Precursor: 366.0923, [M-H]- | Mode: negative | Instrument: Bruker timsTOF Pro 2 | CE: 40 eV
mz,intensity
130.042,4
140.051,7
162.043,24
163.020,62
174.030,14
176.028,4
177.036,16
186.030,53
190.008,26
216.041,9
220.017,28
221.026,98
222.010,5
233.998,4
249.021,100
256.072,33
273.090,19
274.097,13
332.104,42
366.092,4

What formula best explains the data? C19H17N3O3S. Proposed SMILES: COC(=O)c1cc(C)nc2nc(SCC=Cc3ccccc3)[nH]c(=O)c12.
